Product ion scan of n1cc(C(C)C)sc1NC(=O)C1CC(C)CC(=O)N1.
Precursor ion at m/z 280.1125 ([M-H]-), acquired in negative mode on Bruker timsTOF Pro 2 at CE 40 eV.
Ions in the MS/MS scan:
large (over 30%):
97.995,180.078
medium (5 to 30%):
125.018,141.050
small (up to 5%):
99.003,138.056,140.041
CCS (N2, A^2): 172.1
